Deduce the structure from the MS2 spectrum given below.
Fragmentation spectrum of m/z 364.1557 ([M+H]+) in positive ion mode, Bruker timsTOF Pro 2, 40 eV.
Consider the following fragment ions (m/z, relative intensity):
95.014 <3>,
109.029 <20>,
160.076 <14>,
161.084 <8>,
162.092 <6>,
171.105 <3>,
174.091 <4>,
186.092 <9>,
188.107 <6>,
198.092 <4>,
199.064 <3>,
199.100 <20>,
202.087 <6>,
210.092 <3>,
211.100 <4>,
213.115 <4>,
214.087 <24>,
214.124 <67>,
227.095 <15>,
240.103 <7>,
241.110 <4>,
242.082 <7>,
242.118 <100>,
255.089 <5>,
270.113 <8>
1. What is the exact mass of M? 363.1471
2. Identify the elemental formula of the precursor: C22H22NO4+
3. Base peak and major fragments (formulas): 242.118 C15H16NO2+, 214.124 C14H16NO+, 214.087 C13H12NO2+, 199.100 C13H13NO+, 109.029 C6H5O2+
4. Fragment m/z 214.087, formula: C13H12NO2+
5. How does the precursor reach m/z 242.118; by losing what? C7H6O2
6. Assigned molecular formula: C22H21NO4
7. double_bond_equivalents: 13
8. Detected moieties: amide; methoxy; benzene ring; furan
9. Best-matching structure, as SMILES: COc1ccc2c(c1)CCCN2C(=O)c1occc1COc1ccccc1
